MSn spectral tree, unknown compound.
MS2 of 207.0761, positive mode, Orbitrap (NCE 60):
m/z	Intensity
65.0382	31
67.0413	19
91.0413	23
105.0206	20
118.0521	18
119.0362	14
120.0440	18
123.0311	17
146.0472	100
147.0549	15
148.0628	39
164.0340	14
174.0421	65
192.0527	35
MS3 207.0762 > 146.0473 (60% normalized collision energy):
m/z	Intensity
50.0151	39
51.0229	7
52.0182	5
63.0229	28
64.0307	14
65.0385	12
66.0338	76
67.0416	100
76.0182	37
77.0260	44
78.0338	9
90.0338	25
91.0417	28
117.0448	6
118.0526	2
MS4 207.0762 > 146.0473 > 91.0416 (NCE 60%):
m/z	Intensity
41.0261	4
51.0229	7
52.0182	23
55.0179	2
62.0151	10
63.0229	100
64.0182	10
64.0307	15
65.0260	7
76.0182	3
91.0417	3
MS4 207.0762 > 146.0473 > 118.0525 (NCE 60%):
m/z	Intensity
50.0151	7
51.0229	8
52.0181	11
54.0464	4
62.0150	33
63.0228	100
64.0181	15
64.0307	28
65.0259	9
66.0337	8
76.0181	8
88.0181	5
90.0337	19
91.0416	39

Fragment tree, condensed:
C10H11N2O3+ -(C2H5O2)-> C8H6N2O+ -(C2HNO)-> C6H5N+
C10H11N2O3+ -(C2H5O2)-> C8H6N2O+ -(CO)-> C7H6N2+
What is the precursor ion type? [M+H]+
Identify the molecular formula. C10H10N2O3
Tentative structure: CN(C)c1nc2cccc(C(=O)O)c2o1
